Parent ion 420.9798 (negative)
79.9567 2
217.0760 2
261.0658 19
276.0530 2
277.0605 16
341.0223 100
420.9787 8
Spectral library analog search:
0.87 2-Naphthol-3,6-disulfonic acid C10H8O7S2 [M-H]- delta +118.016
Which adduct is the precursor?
[M-H]-
What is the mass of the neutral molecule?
421.9879
Possible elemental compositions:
C19H13Cl2O5P (-1.6 ppm), C16H10N2O8S2 (-1.9 ppm), C9H12F5O9PS (+2.6 ppm), C18H5F3O9 (-3.5 ppm), C19H3F5O6 (+5.0 ppm); 146 CHNOPSFCl formulas within 5 ppm
Which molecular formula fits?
C16H10N2O8S2
Structure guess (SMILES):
c1(S(=O)(=O)O)ccc2[nH]c(C3=Nc4ccc(S(=O)(=O)O)cc4C3=O)c(O)c2c1
What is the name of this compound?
Indigotindisulfonic acid
Which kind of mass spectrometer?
Orbitrap ID-X
Which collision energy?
NCE 45%
